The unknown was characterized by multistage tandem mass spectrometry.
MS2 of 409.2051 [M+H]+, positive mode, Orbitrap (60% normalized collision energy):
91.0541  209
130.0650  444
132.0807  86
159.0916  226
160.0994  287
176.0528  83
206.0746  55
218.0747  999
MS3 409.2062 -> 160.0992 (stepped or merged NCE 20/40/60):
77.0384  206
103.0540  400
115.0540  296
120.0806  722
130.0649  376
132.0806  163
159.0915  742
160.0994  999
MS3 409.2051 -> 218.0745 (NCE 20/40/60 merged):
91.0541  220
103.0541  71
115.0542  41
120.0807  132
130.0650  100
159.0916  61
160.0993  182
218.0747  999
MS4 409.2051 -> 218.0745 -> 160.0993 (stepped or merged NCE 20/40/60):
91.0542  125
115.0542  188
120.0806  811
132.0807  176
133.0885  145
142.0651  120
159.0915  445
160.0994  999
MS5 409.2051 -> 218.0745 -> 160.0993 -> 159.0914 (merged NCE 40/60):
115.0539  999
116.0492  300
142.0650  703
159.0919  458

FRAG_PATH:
C23H29N4OS+ -(C12H17NO)-> C11H12N3S+
1. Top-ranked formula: C23H28N4OS
2. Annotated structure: CCCn1c(CCc2ccccc2)nnc1SCC(=O)Nc1c(C)cccc1C
